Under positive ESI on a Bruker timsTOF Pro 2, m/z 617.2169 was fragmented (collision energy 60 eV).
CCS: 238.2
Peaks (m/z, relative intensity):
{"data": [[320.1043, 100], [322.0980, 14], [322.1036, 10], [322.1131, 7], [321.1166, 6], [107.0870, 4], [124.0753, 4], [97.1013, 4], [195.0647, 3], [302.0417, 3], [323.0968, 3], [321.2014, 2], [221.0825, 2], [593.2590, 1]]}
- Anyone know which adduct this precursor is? [2M+Na]+
- Formula: C15H20ClNO3
- Product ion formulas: 124.0753 C7H10NO+
- What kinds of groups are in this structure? amide; alcohol; benzene ring; aryl chloride
- Structural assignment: C(C)(C)(C(=O)NCC1(O)CCOC1)c1cccc(Cl)c1
